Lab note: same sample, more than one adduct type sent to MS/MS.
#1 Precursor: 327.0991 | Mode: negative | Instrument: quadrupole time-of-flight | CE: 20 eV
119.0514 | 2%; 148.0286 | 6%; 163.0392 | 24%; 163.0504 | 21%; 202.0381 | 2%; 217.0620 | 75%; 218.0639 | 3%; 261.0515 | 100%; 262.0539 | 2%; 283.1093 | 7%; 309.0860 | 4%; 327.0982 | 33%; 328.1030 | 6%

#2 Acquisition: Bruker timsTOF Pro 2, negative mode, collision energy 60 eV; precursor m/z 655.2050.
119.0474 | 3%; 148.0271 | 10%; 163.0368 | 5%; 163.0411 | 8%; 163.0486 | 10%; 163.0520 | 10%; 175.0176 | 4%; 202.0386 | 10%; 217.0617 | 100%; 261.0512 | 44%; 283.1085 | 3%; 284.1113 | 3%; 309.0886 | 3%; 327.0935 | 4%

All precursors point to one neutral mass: 328.1064 from 327.0991 as [M-H]-; 328.1061 from 655.2050 as [2M-H]-.
1. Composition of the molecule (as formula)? C17H16N2O5
2. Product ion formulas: from the [M-H]- precursor, 283.1093 C16H15N2O3-, 261.0515 C12H9N2O5-, 217.0620 C11H9N2O3-, 163.0504 C8H7N2O2-, 163.0392 C9H7O3-
3. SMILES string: C12C=CC(C1)C(C(=O)O)C2C(=O)Nc1ccc2c(c1)oc(=O)n2C
4. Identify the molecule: 3-[(3-methyl-2-oxo-2,3-dihydro-1,3-benzoxazol-6-yl)carbamoyl]bicyclo[2.2.1]hept-5-ene-2-carboxylic acid
